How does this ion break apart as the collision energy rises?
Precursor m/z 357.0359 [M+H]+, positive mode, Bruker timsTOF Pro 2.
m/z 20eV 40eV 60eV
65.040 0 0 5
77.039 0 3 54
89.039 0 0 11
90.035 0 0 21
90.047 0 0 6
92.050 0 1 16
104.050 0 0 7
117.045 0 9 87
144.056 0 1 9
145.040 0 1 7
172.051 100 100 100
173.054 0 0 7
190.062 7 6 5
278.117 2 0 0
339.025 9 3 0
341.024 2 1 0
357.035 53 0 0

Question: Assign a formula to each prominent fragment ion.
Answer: 172.051 C9H6N3O+, 89.039 C7H5+, 77.039 C6H5+
Question: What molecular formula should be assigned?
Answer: C16H13BrN4O
Question: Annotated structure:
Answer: Cc1ccc(NC(=O)c2ncn(-c3ccccc3)n2)c(Br)c1
